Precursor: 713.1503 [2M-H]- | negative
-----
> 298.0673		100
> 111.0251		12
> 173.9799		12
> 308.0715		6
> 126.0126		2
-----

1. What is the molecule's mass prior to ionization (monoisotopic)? 357.0795
2. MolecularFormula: C14H16FN3O5S
3. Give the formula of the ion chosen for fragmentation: C28H31F2N6O10S2-
4. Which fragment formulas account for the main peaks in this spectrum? 111.0251 C6H4FO-
5. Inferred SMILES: C(=O)(O)COc1ccc(S(=O)(=O)Nc2ccn(C(C)C)n2)cc1F
6. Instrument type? Bruker timsTOF Pro 2
7. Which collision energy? 60 eV
8. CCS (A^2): 237.4
